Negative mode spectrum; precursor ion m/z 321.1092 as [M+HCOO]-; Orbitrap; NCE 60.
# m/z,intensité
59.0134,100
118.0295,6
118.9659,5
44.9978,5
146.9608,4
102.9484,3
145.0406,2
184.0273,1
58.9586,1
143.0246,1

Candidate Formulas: C14H16N2O4 (0.0 ppm), C12H18F2N2OS (+0.7 ppm), C11H20ClF3O2 (+2.2 ppm), C9H19F3N2O2S (-3.4 ppm); 14 CHNOPSFCl formulas within 5 ppm
Formula: C14H16N2O4
Fragments: 118.0295 C7H4NO-; 59.0134 C2H3O2-; 44.9978 CHO2-
